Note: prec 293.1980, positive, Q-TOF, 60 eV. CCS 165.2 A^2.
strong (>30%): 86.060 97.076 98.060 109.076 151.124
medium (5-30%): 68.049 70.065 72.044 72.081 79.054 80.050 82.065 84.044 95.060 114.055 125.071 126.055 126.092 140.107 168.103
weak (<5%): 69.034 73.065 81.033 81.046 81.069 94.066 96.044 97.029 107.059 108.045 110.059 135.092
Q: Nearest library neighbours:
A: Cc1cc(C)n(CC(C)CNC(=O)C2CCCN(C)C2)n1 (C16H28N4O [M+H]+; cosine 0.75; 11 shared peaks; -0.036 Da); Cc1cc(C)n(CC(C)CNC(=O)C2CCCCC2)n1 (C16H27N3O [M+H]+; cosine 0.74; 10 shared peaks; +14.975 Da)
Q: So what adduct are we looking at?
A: [M+H]+
Q: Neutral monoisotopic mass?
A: 292.1899
Q: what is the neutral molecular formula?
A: C15H24N4O2
Q: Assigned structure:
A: Cc1cc(C)n(CC(C)CNC(=O)C2CCC(=O)NC2)n1
Q: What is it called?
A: N-[3-(3,5-dimethyl-1H-pyrazol-1-yl)-2-methylpropyl]-6-oxopiperidine-3-carboxamide
